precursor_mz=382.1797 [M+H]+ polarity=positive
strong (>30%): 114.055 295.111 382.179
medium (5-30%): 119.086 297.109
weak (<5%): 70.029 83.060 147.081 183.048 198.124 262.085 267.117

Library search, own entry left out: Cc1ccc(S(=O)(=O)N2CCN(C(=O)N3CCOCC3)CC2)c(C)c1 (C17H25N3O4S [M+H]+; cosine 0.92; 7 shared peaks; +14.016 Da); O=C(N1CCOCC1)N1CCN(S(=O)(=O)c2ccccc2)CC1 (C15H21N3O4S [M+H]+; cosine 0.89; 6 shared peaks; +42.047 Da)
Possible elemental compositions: C18H27N3O4S (+0.5 ppm), C24H22F3N (+5.2 ppm), C10H23F4N7O4 (-6.1 ppm), C14H23N9O2S (+7.6 ppm), C14H28F4NO4P (+8.4 ppm); 73 CHNOPSFCl formulas within 10 ppm
Candidate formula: C18H27N3O4S
Major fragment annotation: 295.111 C14H19N2O3S+, 119.086 C9H11+, 114.055 C5H8NO2+
Canonical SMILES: Cc1cc(C)c(S(=O)(=O)N2CCN(C(=O)N3CCOCC3)CC2)c(C)c1
Which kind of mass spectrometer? Bruker timsTOF Pro 2
Energy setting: 20 eV
CCS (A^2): 186.9
